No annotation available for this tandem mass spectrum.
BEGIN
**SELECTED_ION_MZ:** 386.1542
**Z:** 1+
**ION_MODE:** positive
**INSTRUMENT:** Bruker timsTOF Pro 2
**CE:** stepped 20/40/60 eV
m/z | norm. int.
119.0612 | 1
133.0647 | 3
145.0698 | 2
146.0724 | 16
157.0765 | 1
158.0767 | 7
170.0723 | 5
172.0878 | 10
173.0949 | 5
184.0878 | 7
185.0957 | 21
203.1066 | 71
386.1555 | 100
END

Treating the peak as [M+H]+ leaves a neutral of 386.1542 - 1.0073 = 385.1469 Da.
formula_candidates=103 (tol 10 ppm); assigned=C20H23N3O3S; error=+2.4 ppm; rdbe=11
MS2 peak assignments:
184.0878 C11H10N3+, loss of C9H14O3S
172.0878 C10H10N3+, loss of C10H14O3S
170.0723 C10H8N3+, loss of C10H16O3S
146.0724 C8H8N3+, loss of C12H16O3S
Taken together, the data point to CC(C)c1ccccc1S(=O)(=O)Nc1ccc2[nH]c(C3CCCO3)nc2c1 (C20H23N3O3S).
